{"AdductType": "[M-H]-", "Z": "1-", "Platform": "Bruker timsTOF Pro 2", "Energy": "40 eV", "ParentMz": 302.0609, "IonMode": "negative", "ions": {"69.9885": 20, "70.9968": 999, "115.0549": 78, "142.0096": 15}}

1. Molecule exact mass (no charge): 303.0678
2. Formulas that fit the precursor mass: C12H7F2N7O (+0.5 ppm), C14H13N3O3S (+1.4 ppm), C11H11F6NO2 (-4.0 ppm), C14H13F4NS (-7.6 ppm); 53 CHNOPSFCl formulas within 10 ppm
3. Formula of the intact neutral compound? C14H13N3O3S
4. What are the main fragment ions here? 115.0549 C9H7-
5. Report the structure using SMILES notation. Cc1nnsc1C(=O)NC1CC(C(=O)O)c2ccccc21
